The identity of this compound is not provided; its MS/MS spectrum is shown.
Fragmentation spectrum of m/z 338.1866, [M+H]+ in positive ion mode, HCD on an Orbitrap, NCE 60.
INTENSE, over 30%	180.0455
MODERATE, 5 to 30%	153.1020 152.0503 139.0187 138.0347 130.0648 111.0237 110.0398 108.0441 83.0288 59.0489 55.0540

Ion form [M+H]+; neutral M computed as 338.1866 - 1.0073 = 337.1793.
Q: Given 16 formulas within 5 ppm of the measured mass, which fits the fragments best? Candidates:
C12H25ClFN7O 0.0 ppm, 69%
C13H23N9S -1.2 ppm, 56%
C17H24FN3O3 -2.5 ppm, 100%
C10H24FN9OS -4.5 ppm, 80%
C17H24FN3O3 accounts for the largest share of fragment intensity and is selected (-2.5 ppm, RDBE 7).
Working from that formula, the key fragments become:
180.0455 C9H7FNO2+, loss of C8H18N2O
153.1020 C8H13N2O+, loss of C9H12FNO2
152.0503 C8H7FNO+, loss of C9H18N2O2
138.0347 C7H5FNO+, loss of C10H20N2O2
110.0398 C6H5FN+, loss of C11H20N2O3
The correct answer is N-{4-fluoro-3-[4-(1-hydroxybutan-2-yl)piperazine-1-carbonyl]phenyl}acetamide, C17H24FN3O3, SMILES CCC(CO)N1CCN(C(=O)c2cc(NC(C)=O)ccc2F)CC1.
